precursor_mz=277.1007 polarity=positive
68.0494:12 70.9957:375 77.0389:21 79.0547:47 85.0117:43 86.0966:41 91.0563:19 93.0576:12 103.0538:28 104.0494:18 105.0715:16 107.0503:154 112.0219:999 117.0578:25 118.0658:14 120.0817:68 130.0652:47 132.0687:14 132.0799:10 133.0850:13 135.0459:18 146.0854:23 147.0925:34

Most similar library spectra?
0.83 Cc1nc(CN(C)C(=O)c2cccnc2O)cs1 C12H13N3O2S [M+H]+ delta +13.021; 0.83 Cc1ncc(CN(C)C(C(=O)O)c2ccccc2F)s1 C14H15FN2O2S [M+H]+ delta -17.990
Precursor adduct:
[M+H]+
Candidate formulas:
C6H18ClFN6OS (-0.4 ppm), C14H16N2O2S (+0.6 ppm), C14H13F5 (-1.2 ppm), C7H16N8S2 (-1.9 ppm), C9H11F3N6O (-4.4 ppm); 35 CHNOPSFCl formulas within 10 ppm
Formula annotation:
C14H16N2O2S
For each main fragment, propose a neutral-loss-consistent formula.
130.0652 C9H8N+, 120.0817 C8H10N+, 112.0219 C5H6NS+, 107.0503 C7H7O+, 79.0547 C6H7+
Which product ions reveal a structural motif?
77.0389 = phenyl
Which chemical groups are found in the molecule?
carboxylic acid, tertiary amine, benzene ring, thiazole
Putative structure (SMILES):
Cc1ncc(CN(C)Cc2ccc(C(=O)O)cc2)s1
Proper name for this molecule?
4-({methyl[(2-methyl-1,3-thiazol-5-yl)methyl]amino}methyl)benzoic acid
Instrument:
Bruker timsTOF Pro 2
CE:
60 eV
CCS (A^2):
167.5
